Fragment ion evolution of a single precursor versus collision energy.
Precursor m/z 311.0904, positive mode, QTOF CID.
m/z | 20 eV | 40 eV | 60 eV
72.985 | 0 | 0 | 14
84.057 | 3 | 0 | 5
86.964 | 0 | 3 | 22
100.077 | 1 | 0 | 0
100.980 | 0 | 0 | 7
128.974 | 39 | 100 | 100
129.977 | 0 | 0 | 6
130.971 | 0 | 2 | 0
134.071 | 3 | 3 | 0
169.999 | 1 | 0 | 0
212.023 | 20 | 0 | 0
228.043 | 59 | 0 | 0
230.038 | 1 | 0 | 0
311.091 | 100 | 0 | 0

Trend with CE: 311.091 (C13H16ClN4O3+) dominant early, 128.974 (C5H2ClO2+) dominant late.
1. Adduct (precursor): [M+H]+
2. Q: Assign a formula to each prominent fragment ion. 228.043 C10H11ClNO3+; 128.974 C5H2ClO2+; 72.985 C3H2Cl+
3. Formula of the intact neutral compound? C13H15ClN4O3
4. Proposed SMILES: COC1CC(c2nncn2C)N(C(=O)c2ccoc2Cl)C1
